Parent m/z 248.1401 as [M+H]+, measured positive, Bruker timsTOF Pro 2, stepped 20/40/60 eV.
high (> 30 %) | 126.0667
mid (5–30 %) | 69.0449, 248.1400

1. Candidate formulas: C13H17N3O2 (+3.0 ppm), C11H22NO3P (-3.7 ppm), C12H22ClNO2 (-4.4 ppm), C8H18ClN7 (+6.5 ppm), C8H17F4N3O (+8.3 ppm); 6 CHNOPSFCl formulas within 10 ppm
2. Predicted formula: C13H17N3O2
3. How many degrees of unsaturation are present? 7
4. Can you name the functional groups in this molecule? benzene ring
5. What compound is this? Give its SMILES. CCc1cccc(OCCn2ncn(C)c2=O)c1
